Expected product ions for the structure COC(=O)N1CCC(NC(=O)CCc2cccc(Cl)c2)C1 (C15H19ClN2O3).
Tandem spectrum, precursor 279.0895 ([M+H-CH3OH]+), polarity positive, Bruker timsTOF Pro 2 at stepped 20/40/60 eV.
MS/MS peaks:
77.0387(19)
103.0545(58)
113.0712(36)
125.0157(67)
139.0315(52)
279.0893(100)
